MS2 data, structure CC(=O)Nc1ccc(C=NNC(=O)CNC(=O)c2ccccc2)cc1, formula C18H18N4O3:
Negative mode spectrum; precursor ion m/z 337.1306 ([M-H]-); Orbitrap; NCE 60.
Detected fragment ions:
106.066 999 C7H8N-
41.998 561 CNO-
159.056 558 C9H7N2O-
116.050 340 C8H6N-
117.045 229 C7H5N2-
160.040 199 C9H6NO2-
176.082 175 C9H10N3O-
174.067 130 C9H8N3O-
